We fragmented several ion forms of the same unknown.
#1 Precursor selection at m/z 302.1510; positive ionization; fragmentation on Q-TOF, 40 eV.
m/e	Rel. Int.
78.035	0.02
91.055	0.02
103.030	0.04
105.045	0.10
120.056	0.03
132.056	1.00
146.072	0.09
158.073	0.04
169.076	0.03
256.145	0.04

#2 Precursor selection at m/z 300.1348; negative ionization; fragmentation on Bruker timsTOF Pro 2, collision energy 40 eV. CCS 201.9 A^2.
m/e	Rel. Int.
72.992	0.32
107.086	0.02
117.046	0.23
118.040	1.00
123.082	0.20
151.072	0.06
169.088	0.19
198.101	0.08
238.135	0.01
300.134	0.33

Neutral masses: 301.1437 from 302.1510 as [M+H]+, 301.1421 from 300.1348 as [M-H]-.
{"formula": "C16H19N3O3", "fragments": "from the [M+H]+ precursor, 256.145 C15H18N3O+, 158.073 C9H8N3+, 146.072 C8H8N3+, 132.056 C7H6N3+, 105.045 C6H5N2+", "smiles": "N#Cc1cccnc1N1CCC(C2CCC(C(=O)O)O2)CC1"}
